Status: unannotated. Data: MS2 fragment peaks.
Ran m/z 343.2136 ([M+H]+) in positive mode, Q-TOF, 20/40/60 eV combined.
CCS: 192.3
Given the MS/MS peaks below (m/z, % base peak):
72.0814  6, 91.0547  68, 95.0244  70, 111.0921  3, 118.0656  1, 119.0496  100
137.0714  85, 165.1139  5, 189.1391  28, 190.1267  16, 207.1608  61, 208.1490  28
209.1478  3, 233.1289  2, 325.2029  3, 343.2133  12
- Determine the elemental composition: C19H26N4O2
- Structure, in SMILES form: CCCn1cc(C(=O)NC(C)C(C)NC(=O)c2ccccc2C)cn1
- What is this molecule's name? 2-methyl-N-{3-[(1-propyl-1H-pyrazol-4-yl)formamido]butan-2-yl}benzamide
